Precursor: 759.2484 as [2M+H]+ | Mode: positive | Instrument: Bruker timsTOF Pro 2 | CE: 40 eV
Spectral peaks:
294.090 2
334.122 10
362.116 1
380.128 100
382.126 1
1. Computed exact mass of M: 379.1202
2. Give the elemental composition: C17H21N3O5S
3. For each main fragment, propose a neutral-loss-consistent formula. 380.128 C17H22N3O5S+, 334.122 C16H20N3O3S+
4. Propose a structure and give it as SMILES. CC(C)S(=O)(=O)c1ccc(C(=O)Nc2ccn(C(C)(C)C(=O)O)n2)cc1
